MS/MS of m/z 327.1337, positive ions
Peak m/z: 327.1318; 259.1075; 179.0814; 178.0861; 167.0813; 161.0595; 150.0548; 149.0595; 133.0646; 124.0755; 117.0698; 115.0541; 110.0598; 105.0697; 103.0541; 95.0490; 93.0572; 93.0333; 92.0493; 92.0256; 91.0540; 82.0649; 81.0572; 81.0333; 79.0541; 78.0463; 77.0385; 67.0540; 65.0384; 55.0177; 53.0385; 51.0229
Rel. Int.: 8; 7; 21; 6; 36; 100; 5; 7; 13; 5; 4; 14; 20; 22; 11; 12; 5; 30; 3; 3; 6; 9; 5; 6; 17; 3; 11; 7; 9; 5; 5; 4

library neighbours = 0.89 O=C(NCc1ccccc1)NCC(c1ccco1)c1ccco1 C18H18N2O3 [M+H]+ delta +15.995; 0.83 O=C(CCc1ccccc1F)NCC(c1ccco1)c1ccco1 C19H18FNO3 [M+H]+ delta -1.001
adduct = [M+H]+
neutral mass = 326.1267
formula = C18H18N2O4
smiles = COc1cccc(NC(=O)NCC(c2ccco2)c2ccco2)c1
instrument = Orbitrap ID-X, MSn scans merged into one pseudo-MS2
collision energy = stepped or merged NCE 15/20/30/40/60
